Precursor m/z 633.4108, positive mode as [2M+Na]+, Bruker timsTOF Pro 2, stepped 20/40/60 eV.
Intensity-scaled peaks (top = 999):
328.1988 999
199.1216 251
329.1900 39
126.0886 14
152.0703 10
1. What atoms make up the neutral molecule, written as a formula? C17H27N3O2
2. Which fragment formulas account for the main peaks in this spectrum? 328.1988 C17H27N3NaO2+; 199.1216 C11H16N2Na+
3. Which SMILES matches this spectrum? CC(C)C(CO)NC(=O)NC(c1ccccn1)C1CCCC1
